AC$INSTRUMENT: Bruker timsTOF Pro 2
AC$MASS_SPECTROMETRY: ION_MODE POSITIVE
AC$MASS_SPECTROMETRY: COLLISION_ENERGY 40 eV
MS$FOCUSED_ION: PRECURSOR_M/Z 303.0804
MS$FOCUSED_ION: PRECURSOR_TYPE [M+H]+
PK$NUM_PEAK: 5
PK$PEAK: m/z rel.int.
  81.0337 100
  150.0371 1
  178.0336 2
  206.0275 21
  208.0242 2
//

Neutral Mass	302.0725
Formula	C15H14N2O3S
Fragments	206.0275 C10H8NO2S+; 81.0337 C5H5O+
Rdbe	10
Smiles	O=c1[nH]c2sc3c(c2c(=O)n1Cc1ccco1)CCCC3
